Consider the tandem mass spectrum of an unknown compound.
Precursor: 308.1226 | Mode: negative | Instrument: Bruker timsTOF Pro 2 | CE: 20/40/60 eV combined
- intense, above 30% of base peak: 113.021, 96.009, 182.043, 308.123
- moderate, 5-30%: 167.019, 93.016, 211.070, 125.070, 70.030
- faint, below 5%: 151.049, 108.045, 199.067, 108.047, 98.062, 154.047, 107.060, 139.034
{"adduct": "[M-H]-", "neutral_mass": "309.1289", "formula": "C15H17F2N3O2", "rdbe": "8", "groups": "urea; benzene ring; aryl fluoride", "smiles": "CCc1cc(CNC(=O)NC(C)c2ccc(F)c(F)c2)on1"}
